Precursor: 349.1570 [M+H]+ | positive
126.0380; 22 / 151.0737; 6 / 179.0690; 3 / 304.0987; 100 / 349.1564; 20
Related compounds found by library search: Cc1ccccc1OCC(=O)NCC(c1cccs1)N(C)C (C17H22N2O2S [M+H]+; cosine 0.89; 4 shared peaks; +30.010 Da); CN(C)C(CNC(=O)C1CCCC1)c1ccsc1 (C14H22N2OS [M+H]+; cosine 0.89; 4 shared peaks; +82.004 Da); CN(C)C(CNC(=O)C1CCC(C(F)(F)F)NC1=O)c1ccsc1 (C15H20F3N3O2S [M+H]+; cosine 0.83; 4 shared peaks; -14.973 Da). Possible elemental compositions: C16H23F3N2OS (+4.0 ppm), C14H20N8OS (+4.7 ppm), C13H19F3N6O2 (-7.0 ppm), C15H22F6O2 (-7.7 ppm); 67 CHNOPSFCl formulas within 10 ppm. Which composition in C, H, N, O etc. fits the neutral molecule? C16H23F3N2OS. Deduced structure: CN(C)C(CNC(=O)C1CCCC(C(F)(F)F)C1)c1ccsc1. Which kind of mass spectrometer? Bruker timsTOF Pro 2. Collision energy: 20 eV. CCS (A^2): 182.1.
